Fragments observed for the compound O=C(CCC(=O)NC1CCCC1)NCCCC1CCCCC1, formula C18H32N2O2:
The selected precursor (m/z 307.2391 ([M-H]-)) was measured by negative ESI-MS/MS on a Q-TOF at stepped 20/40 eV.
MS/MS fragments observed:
Major (>30%): m/z 222.150 [C13H20NO2-] 307.239 [C18H31N2O2-]
Moderate (5-30%): m/z 138.092 [C8H12NO-] 166.090 194.154 [C12H20NO-]
Ion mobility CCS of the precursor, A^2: 184.5
